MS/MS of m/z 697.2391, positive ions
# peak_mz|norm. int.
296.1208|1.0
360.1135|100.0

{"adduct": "[2M+Na]+", "formula": "C16H17F2N3O3", "groups": "amide; alcohol; methoxy; benzene ring; pyrrolidine; pyrazole; aryl fluoride", "smiles": "COc1cc(C(=O)N2CC(O)CC2c2cc(F)ccc2F)nn1C", "instrument": "Bruker timsTOF Pro 2", "collision_energy": "60 eV", "ccs": "258.5"}
